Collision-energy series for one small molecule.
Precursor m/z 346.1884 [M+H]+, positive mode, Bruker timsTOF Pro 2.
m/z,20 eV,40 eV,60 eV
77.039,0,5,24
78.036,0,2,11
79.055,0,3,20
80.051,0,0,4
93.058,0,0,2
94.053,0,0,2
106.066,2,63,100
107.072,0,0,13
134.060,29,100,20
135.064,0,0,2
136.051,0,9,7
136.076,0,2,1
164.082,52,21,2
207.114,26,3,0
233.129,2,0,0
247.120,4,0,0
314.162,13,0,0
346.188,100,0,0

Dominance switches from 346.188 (C17H24N5O3+) to 106.066 (C7H8N+) across the collision energy range.
FRAGMENTS	314.162 C16H20N5O2+, 207.114 C11H15N2O2+, 164.082 C8H10N3O+, 134.060 C8H8NO+, 106.066 C7H8N+, 78.036 C5H4N+, 77.039 C6H5+
FORMULA	C17H23N5O3
SMILES	CCc1cncc(C(=O)N2CC(OC)CC2c2n[nH]c(=O)n2CC)c1
NAME	4-ethyl-3-[(2S,4S)-1-(5-ethylpyridine-3-carbonyl)-4-methoxypyrrolidin-2-yl]-4,5-dihydro-1H-1,2,4-triazol-5-one
